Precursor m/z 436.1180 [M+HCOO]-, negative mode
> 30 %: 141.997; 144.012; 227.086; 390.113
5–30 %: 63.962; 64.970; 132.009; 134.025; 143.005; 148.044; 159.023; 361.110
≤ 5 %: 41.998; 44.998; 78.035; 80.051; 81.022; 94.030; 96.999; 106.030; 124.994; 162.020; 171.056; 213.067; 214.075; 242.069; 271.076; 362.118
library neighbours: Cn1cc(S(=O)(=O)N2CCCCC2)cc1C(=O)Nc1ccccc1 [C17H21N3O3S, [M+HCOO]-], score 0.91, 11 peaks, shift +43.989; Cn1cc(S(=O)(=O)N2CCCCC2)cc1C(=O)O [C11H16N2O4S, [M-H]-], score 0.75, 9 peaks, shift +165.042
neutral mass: 391.1202
formula: C18H21N3O5S
fragments: 390.113 C18H20N3O5S-; 227.086 C10H15N2O2S-; 144.012 C5H6NO2S-; 141.997 C5H4NO2S-; 63.962 O2S-
smiles: C1CCCCN1S(=O)(=O)c1cc(C(=O)Nc2ccc3c(c2)OCO3)n(C)c1
instrument: Orbitrap ID-X, MSn scans merged into one pseudo-MS2
collision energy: stepped or merged NCE 15/20/40/60
